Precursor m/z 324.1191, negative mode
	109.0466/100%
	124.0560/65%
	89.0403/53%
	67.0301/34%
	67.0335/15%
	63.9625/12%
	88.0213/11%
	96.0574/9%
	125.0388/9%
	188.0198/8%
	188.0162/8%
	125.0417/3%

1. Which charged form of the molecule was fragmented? [M-H]-
2. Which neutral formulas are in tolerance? C15H20FN3O2S (+1.1 ppm), C13H25FNO3PS (-4.0 ppm), C12H19ClF3N5 (-5.3 ppm), C8H17F2N9OS (+5.8 ppm), C13H19F4N3S (+8.6 ppm); 45 CHNOPSFCl formulas within 10 ppm
3. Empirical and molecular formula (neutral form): C15H20FN3O2S
4. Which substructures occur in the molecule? sulfonamide, benzene ring, imidazole, aryl fluoride
5. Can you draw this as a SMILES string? Cc1cc(F)cc(S(=O)(=O)NCc2nccn2CC(C)C)c1
6. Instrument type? Bruker timsTOF Pro 2
7. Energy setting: 60 eV
8. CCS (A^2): 175.6
